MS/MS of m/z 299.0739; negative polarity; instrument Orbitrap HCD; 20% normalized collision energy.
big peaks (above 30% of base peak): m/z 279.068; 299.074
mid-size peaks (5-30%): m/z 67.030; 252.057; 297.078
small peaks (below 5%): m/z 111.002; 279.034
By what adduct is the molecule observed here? [M-H]-. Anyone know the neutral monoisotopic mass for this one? 300.0823. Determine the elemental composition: C15H10F2N4O. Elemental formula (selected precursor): C15H9F2N4O-. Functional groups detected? amide; benzene ring; pyridine; pyrazole; aryl fluoride. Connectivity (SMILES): O=C(Nc1cc(F)ccc1F)c1ccc(-n2cccn2)nc1.
